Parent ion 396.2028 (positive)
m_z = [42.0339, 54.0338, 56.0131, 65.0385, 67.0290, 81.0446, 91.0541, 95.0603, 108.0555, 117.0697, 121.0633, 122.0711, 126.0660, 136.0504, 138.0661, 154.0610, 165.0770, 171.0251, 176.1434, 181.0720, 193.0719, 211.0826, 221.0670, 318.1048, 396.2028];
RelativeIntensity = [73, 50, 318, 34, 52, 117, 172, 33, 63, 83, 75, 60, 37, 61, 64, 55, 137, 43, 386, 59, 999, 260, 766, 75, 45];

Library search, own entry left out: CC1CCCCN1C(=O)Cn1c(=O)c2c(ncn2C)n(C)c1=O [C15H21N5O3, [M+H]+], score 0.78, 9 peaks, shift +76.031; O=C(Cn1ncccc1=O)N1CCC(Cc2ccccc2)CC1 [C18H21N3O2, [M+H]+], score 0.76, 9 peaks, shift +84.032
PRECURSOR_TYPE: [M+H]+
Possible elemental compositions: C21H25N5O3 (-0.5 ppm), C13H27ClFN9O2 (-1.3 ppm), C16H26ClN9O (+1.6 ppm), C15H26N9O2P (+2.1 ppm), C10H28ClF2N9O3 (-4.2 ppm); 31 CHNOPSFCl formulas within 5 ppm
Deduce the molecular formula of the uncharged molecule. C21H25N5O3
Calculated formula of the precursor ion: C21H26N5O3+
Annotated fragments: 221.0670 C9H9N4O3+; 193.0719 C8H9N4O2+; 176.1434 C12H18N+; 165.0770 C7H9N4O+; 117.0697 C9H9+; 91.0541 C7H7+; 56.0131 C2H2NO+; 42.0339 C2H4N+
Substructures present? amide; benzene ring; piperidine; imidazole; pyrimidine
Canonical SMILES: Cn1cnc2c1c(=O)n(CC(=O)N1CCCCC1Cc1ccccc1)c(=O)n2C
Instrument: Orbitrap ID-X, MSn scans merged into one pseudo-MS2
Energy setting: NCE 20/30/40/60 merged
